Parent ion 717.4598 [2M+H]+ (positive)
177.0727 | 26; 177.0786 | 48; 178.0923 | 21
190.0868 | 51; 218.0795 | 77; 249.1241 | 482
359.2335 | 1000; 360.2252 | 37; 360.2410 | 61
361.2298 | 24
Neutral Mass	358.2256
Formula	C21H30N2O3
Groups	amide, lactam, benzene ring, long alkyl chain
Smiles	CN(C(=O)COc1ccc(N2CCCC2=O)cc1)C1CCCCCCC1
Instrument	Bruker timsTOF Pro 2
Collision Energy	stepped 20/40/60 eV
Ccs	267.7
